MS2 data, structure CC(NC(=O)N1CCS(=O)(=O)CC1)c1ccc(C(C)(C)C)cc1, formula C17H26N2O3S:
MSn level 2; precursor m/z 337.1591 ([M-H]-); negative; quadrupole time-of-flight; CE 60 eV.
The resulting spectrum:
strong (>30%): 63.964 [O2S-]
medium (5-30%): 78.986 [CH3O2S-] 134.026 [C4H8NO2S-]
weak (<5%): 133.101 [C10H13-]
CCS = 189.8
